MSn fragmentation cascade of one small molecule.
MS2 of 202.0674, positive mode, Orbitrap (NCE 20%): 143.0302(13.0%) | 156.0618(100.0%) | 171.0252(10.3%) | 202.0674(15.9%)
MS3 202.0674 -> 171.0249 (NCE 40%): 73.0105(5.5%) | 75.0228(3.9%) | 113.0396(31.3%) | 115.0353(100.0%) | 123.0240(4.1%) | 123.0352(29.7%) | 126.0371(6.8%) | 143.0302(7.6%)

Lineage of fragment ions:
C9H10F2NO2+ -(CH5N)-> C8H5F2O2+
State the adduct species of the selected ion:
[M+H]+
Which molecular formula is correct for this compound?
C9H9F2NO2
Deduced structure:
CNC(C(=O)O)c1cc(F)ccc1F
